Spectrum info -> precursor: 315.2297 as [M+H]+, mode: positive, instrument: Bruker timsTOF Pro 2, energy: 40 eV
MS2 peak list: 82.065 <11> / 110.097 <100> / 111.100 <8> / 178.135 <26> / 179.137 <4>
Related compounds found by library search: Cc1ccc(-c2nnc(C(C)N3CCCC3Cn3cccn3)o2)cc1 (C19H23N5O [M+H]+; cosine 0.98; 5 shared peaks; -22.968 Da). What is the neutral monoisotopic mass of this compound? 314.2219. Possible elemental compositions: C17H26N6 (+1.7 ppm), C16H30F4O (-2.7 ppm), C21H30O2 (-6.9 ppm); 9 CHNOPSFCl formulas within 10 ppm. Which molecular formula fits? C17H26N6. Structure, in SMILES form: c1cnn(CC2CCCCN2Cc2nnc3n2CCCCC3)c1.
